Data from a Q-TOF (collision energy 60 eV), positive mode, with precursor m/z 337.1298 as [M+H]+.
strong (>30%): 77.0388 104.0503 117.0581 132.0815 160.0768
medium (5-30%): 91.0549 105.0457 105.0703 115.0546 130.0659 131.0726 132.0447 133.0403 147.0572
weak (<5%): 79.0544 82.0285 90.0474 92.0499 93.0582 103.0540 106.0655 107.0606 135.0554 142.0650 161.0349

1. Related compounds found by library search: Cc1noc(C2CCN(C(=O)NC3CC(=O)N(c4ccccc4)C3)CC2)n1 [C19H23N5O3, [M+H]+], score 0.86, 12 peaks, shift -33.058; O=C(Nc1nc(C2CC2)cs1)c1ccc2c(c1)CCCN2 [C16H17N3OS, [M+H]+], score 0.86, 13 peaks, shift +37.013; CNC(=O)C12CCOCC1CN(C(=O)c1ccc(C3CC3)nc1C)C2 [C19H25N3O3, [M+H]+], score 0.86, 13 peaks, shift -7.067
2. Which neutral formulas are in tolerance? C17H24Cl2F2 (+0.6 ppm), C18H16N4O3 (+0.8 ppm), C9H19F3N4O6 (-9.4 ppm); 68 CHNOPSFCl formulas within 10 ppm
3. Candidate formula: C18H16N4O3
4. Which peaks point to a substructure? 77.0388 = phenyl
5. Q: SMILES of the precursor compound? c1ccc(N2CC(NC(=O)c3ccc4[nH]c(=O)[nH]c4c3)CC2=O)cc1
